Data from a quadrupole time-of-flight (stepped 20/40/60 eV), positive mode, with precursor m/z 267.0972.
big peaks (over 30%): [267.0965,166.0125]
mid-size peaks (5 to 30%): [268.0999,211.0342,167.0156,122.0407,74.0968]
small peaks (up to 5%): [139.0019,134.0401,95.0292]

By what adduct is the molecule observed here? [M+H]+. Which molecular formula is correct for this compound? C13H15FN2OS. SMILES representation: CC(C)CNC(=O)CSc1ccc(C#N)cc1F.
